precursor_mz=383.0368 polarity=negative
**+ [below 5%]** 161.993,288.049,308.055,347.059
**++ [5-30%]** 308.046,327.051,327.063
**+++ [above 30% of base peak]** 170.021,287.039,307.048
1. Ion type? [M+Cl]-
2. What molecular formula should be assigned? C13H12F4N4OS
3. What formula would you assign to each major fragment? 347.059 C13H11F4N4OS-, 327.051 C13H10F3N4OS-, 307.048 C13H9F2N4OS-, 287.039 C13H8FN4OS-
4. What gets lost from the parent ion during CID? ClH (hydrogen chloride) to 347.059
5. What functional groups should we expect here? amide; thioether; benzene ring; trifluoromethyl; aryl fluoride
6. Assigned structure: CC(Sc1nncn1CC(F)(F)F)C(=O)Nc1cccc(F)c1
7. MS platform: Bruker timsTOF Pro 2
8. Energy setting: 20 eV
9. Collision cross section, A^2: 176.3
